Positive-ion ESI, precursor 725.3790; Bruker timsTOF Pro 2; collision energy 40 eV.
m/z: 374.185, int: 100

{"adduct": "[2M+Na]+", "formula": "C21H25N3O2", "fragments": "374.185 C21H25N3NaO2+"}
